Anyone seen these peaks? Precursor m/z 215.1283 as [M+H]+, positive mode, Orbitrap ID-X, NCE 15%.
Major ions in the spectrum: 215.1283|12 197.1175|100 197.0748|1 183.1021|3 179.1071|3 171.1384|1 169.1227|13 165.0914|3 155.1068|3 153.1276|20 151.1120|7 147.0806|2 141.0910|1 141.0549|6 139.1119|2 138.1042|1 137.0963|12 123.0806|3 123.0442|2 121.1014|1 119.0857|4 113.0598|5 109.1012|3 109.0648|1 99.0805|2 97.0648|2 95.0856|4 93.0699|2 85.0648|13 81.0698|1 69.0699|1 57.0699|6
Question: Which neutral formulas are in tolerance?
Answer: C11H18O4 (+2.4 ppm), C12H14N4 (-3.8 ppm)
Question: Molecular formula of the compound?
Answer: C11H18O4
Question: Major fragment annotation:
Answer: 197.1175 C11H17O3+; 169.1227 C10H17O2+; 153.1276 C10H17O+; 137.0963 C9H13O+; 85.0648 C5H9O+
Question: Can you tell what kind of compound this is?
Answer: Organoheterocyclic compounds > Pyrans > Pyranones and derivatives
Question: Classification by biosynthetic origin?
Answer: Polyketides; Cyclic polyketides
Question: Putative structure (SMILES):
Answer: C(CC)CC(O)C1CC(OC)=CC(=O)O1
Question: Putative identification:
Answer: Pestalotin
Question: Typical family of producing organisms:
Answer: Amphisphaeriaceae
